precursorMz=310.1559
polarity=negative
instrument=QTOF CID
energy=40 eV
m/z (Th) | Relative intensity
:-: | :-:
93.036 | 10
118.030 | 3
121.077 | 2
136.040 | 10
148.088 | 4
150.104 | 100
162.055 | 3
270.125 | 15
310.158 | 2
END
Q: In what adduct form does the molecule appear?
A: [M-H]-
Q: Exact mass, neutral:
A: 311.1634
Q: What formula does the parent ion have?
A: C18H20N3O2-
Q: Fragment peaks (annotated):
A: 270.125 C15H16N3O2-, 150.104 C8H12N3-, 148.088 C8H10N3-, 136.040 C7H6NO2-, 93.036 C6H5O-
Q: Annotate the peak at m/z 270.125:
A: C15H16N3O2-
Q: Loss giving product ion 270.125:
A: C3H4
Q: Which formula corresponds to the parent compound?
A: C18H21N3O2
Q: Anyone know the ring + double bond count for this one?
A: 10
Q: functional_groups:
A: amide; benzene ring; piperidine; imidazole
Q: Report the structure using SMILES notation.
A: O=C(c1ccccc1OC1CC1)N1CCCC(c2ncc[nH]2)C1
Q: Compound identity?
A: 1-(2-cyclopropoxybenzoyl)-3-(1H-imidazol-2-yl)piperidine
